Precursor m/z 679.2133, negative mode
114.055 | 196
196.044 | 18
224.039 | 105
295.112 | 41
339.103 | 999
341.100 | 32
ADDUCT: [2M-H]-
FORMULA: C15H20N2O5S
GROUPS: carboxylic acid; amide; sulfonamide; benzene ring; pyrrolidine
SMILES: CNS(=O)(=O)c1ccc(CCC(=O)N2CCCC2C(=O)O)cc1
INSTRUMENT: Bruker timsTOF Pro 2
COLLISION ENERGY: stepped 20/40/60 eV
CCS: 236.5
